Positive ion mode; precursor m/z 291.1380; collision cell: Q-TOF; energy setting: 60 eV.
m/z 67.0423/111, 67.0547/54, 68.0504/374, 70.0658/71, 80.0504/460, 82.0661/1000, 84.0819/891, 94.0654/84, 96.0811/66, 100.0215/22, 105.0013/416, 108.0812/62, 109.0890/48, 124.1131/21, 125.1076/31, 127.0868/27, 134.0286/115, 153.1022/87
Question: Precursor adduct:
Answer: [M+H]+
Question: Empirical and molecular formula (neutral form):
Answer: C12H22N2O4S
Question: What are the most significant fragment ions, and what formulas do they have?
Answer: 84.0819 C5H10N+, 82.0661 C5H8N+, 80.0504 C5H6N+
Question: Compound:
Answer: N-[1-(cyclopropanesulfonyl)piperidin-4-yl]-2-methoxypropanamide
Question: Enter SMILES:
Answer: COC(C)C(=O)NC1CCN(S(=O)(=O)C2CC2)CC1
